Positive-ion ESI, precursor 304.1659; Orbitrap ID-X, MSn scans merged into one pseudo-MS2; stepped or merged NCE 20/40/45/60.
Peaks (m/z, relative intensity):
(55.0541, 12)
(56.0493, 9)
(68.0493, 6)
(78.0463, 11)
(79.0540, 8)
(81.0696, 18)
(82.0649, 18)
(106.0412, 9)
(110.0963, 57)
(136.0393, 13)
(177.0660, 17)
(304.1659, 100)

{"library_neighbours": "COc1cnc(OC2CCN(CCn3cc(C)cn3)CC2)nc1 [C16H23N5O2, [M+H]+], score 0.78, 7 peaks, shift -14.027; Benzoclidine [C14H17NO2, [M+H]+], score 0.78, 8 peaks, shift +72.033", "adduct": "[M+H]+", "formula": "C16H21N3O3", "fragments": "177.0660 C9H9N2O2+, 136.0393 C7H6NO2+, 110.0963 C7H12N+, 82.0649 C5H8N+, 81.0696 C6H9+", "smiles": "CN(C(=O)Cc1ccc([N+](=O)[O-])cc1)C1CN2CCC1CC2"}
